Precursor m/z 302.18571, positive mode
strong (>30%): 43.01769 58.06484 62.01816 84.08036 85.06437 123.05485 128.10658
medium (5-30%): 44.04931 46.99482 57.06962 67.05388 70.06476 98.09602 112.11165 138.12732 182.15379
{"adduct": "[M+H]+", "candidate_formulas": "C12H24ClN7 (+0.9 ppm), C17H23N3O2 (-2.0 ppm), C10H20FN9O (+3.2 ppm); 8 CHNOPSFCl formulas within 5 ppm", "formula": "C17H23N3O2", "precursor_ion": "C17H24N3O2+", "fragments": "128.10658 C7H14NO+; 85.06437 C5H9O+; 84.08036 C5H10N+; 58.06484 C3H8N+; 43.01769 C2H3O+", "diagnostic_ions": "84.08036 = tetrahydropyridinium (piperidine type)", "smiles": "N#Cc1ccnc(OCC2CCCN(CC3CCCO3)C2)c1", "name": "2-({1-[(oxolan-2-yl)methyl]piperidin-3-yl}methoxy)pyridine-4-carbonitrile", "instrument": "Orbitrap ID-X", "collision_energy": "NCE 60"}
